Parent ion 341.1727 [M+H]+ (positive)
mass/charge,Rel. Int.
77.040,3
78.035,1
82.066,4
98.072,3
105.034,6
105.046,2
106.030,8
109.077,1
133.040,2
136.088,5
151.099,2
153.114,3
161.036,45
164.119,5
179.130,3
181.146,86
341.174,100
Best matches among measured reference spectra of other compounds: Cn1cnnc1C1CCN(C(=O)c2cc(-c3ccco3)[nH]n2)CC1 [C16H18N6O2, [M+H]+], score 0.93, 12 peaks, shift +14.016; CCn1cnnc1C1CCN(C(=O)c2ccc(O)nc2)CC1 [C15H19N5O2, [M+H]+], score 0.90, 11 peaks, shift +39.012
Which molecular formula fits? C17H20N6O2
Which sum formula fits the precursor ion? C17H21N6O2+
Proposed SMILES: CCn1cnnc1C1CCN(C(=O)c2cc(-c3ccco3)[nH]n2)CC1
Instrument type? Bruker timsTOF Pro 2
Energy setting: 20/40/60 eV combined
CCS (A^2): 181.5
